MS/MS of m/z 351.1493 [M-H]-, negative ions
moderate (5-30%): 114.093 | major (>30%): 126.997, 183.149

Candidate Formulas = C14H26F2N4S2 (-0.3 ppm), C10H25N8O2PS (+2.0 ppm), C18H25ClN2O3 (+3.4 ppm), C11H22ClFN8O2 (+7.8 ppm), C17H22F2N4S (+9.2 ppm); 59 CHNOPSFCl formulas within 10 ppm
Formula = C18H25ClN2O3
Precursor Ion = C18H24ClN2O3-
Groups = amide; benzene ring; piperidine; aryl chloride
Name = 1-[2-(4-chlorophenoxy)acetyl]-N-(2-methylpropyl)piperidine-3-carboxamide
Smiles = CC(C)CNC(=O)C1CCCN(C(=O)COc2ccc(Cl)cc2)C1
Instrument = Bruker timsTOF Pro 2
Collision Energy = 40 eV
Ccs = 184.8
